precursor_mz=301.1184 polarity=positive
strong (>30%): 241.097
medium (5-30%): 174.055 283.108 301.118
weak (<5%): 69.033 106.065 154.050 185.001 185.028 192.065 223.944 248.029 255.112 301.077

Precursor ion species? [M+H]+. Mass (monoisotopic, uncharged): 300.1110. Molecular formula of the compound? C16H16N2O4. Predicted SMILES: N(C(=O)c1cc(C2CC2)on1)c1ccc(CCC(=O)O)cc1. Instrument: Orbitrap ID-X. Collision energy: NCE 15%.
